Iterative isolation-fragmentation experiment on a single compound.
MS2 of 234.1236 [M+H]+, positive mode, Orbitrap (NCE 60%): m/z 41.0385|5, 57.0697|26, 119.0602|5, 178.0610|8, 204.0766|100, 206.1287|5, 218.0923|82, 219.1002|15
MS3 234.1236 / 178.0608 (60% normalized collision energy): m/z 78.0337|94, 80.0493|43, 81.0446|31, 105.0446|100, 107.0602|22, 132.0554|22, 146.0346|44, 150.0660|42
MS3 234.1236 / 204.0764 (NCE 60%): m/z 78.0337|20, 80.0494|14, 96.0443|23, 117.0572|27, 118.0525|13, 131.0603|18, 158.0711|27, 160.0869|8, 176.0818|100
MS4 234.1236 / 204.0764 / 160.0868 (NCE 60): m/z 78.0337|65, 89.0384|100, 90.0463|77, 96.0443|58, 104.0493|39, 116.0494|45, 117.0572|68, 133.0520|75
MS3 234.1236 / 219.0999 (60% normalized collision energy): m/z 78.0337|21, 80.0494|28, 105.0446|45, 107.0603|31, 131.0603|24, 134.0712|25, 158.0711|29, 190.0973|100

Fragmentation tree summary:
C12H16N3O2+, minus C4H8 gives C8H8N3O2+
C12H16N3O2+, minus C2H6 gives C10H10N3O2+, minus CO2 gives C9H10N3+
C12H16N3O2+, minus CH3 gives C11H13N3O2+
Q: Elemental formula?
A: C12H15N3O2
Q: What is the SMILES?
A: Cn1nc(C(C)(C)C)c2cc(C(=O)O)cnc21
